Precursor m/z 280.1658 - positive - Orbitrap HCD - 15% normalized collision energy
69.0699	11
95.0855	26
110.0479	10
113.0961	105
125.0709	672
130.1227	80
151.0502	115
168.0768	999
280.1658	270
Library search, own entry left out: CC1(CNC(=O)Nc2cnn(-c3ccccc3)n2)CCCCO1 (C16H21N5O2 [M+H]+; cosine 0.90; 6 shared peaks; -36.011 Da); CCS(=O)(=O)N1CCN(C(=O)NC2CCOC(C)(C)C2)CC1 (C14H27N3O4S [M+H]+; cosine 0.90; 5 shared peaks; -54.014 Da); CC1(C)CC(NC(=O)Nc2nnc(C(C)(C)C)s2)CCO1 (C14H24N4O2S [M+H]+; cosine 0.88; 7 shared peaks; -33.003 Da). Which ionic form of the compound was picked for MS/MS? [M+H]+. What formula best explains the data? C14H21N3O3. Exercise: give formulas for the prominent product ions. 168.0768 C7H10N3O2+; 151.0502 C7H7N2O2+; 130.1227 C7H16NO+; 125.0709 C6H9N2O+; 113.0961 C7H13O+. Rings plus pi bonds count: 6. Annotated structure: CCC1(NC(=O)Nc2cccnc2OC)CCOCC1. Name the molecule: 3-(4-ethyloxan-4-yl)-1-(2-methoxypyridin-3-yl)urea.
